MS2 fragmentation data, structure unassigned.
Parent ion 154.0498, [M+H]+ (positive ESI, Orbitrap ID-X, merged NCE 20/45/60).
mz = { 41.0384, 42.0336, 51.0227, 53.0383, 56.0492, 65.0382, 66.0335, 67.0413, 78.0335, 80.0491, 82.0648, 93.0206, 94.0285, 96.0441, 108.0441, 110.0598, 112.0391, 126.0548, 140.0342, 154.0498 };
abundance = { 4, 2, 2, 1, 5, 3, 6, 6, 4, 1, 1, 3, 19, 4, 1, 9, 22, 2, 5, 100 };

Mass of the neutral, [M+H]+ basis: 154.0498 - 1.0073 = 153.0425 Da
A 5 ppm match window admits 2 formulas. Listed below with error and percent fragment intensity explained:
C7H7NO3 -0.5 ppm, 100%
C5H9F2NS +1.0 ppm, 24%
Under C7H7NO3, m/z 112.0391 reads as C5H6NO2+; under C5H9F2NS it has no valid formula.
Chosen: C7H7NO3. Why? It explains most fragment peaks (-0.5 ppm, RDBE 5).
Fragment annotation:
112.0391 C5H6NO2+, loss of C2H2O
110.0598 C6H8NO+, loss of carbon dioxide (CO2)
94.0285 C5H4NO+, loss of C2H4O2
67.0413 C4H5N+, loss of C3H3O3
66.0335 C4H4N+, loss of C3H4O3
Substructure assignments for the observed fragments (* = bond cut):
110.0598 *c1cccc(=O)n1C
94.0285 *c1cccc(=O)n1*
The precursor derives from 1-Methyl-6-oxo-1,6-dihydropyridine-2-carboxylic acid (C7H7NO3), SMILES Cn1c(C(=O)O)cccc1=O.
